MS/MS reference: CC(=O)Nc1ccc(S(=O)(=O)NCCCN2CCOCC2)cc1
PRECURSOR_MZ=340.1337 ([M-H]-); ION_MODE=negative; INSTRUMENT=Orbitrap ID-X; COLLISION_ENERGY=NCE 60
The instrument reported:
strong (>30%): 92.0502 [C6H6N-] 133.0529 [C8H7NO-] 134.0608 [C8H8NO-] 149.0478
medium (5-30%): 63.9620 [O2S-] 64.9699 [HO2S-] 94.0294 107.0373 122.0244 134.0244 136.0400 149.0712 155.0044 [C6H5NO2S-] 340.1336 [C15H22N3O4S-]
weak (<5%): 198.0226 [C8H8NO3S-] 213.0336 [C8H9N2O3S-]
